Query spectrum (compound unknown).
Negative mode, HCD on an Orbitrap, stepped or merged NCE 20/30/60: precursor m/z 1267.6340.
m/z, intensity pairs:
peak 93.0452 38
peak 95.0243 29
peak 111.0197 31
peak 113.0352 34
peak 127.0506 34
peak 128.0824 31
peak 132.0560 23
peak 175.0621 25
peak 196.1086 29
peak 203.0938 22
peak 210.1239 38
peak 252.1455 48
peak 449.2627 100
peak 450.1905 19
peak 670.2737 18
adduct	[M-H]-
formula	C59H84N18O14
smiles	CC(C)CC(NC(=O)C(COC(C)(C)C)NC(=O)C(Cc1ccc(O)cc1)NC(=O)C(CO)NC(=O)C(Cc1c[nH]c2ccccc12)NC(=O)C(Cc1cnc[nH]1)NC(=O)C1CCC(=O)N1)C(=O)NC(CCCN=C(N)N)C(=O)N1CCCC1C(=O)NNC(N)=O
name	goserelin
